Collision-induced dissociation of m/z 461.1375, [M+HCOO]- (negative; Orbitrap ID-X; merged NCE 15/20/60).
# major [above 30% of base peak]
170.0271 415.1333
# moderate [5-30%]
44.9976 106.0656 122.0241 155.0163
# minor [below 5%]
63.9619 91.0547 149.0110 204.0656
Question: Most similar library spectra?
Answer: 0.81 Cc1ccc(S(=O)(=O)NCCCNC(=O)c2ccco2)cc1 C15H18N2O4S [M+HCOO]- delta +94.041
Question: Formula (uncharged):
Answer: C21H24N2O5S
Question: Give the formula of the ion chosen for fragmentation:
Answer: C22H25N2O7S-
Question: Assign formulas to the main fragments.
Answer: 170.0271 C7H8NO2S-; 155.0163 C7H7O2S-; 122.0241 C6H4NO2-; 106.0656 C7H8N-
Question: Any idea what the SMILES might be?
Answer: Cc1ccc(S(=O)(=O)N2CCC(C(=O)Nc3ccc4c(c3)OCCO4)CC2)cc1
